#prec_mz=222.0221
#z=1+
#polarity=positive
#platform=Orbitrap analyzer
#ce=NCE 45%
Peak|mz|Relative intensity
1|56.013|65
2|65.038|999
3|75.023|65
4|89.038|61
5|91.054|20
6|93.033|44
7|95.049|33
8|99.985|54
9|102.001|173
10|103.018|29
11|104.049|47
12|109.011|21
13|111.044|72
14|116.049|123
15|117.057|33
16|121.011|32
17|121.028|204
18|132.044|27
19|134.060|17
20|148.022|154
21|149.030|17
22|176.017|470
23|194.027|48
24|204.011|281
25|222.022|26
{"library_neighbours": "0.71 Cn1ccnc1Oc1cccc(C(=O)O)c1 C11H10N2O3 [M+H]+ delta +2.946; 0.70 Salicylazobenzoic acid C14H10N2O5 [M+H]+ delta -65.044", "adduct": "[M+H]+", "neutral_mass": "221.0147", "candidate_formulas": "C10H7NO3S (+0.7 ppm), C5H10F3NOS2 (-3.5 ppm), C5H8ClN5OS (+4.6 ppm); 7 CHNOPSFCl formulas within 5 ppm", "formula": "C10H7NO3S", "fragments": "204.011 C10H6NO2S+, 176.017 C9H6NOS+, 148.022 C8H6NS+, 121.028 C7H5O2+, 111.044 C6H7O2+, 102.001 C3H4NOS+, 75.023 C6H3+, 65.038 C5H5+", "neutral_losses": "H2O (water) to 204.011; CH2O2 (formic acid (or H2O + CO)) to 176.017", "smiles": "O=C(O)c1cccc(Oc2nccs2)c1"}
